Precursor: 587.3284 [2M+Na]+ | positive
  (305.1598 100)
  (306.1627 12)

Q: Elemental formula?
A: C13H22N4O3
Q: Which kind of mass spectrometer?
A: Bruker timsTOF Pro 2
Q: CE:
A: stepped 20/40/60 eV
Q: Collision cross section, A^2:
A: 237.8
